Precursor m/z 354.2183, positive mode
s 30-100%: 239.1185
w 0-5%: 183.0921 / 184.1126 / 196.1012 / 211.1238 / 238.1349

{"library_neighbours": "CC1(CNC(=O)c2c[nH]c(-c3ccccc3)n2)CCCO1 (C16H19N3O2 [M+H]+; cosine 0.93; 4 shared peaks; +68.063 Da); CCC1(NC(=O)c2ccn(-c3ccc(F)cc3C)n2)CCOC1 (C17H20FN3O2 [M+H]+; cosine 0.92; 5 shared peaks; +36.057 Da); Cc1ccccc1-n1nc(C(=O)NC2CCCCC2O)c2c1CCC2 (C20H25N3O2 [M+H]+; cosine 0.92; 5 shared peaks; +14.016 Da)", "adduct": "[M+H]+", "neutral_mass": "353.2103", "formula": "C21H27N3O2", "fragments": "239.1185 C15H15N2O+", "smiles": "Cc1ccc(-n2nc(C(=O)NC3CCCCC3O)c3c2CCC3)c(C)c1", "name": "1-(2,4-dimethylphenyl)-N-[(1R,2R)-2-hydroxycyclohexyl]-1H,4H,5H,6H-cyclopenta[c]pyrazole-3-carboxamide", "instrument": "Bruker timsTOF Pro 2", "collision_energy": "40 eV", "ccs": "194.9"}
